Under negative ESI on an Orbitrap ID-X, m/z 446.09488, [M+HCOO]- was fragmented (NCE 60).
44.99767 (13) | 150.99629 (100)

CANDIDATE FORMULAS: C20H20ClN3O2S (+0.5 ppm), C20H17ClF5N (-0.7 ppm), C14H24FNO7S2 (-2.9 ppm), C10H21ClFN9OS2 (-4.1 ppm), C11H24F4N3O2PS2 (-4.2 ppm); 96 CHNOPSFCl formulas within 5 ppm
FORMULA: C20H20ClN3O2S
FRAGMENTS: 150.99629 C8H4ClO-
SMILES: O=C(NCCn1cnc2ccsc2c1=O)C1(c2ccc(Cl)cc2)CCCC1
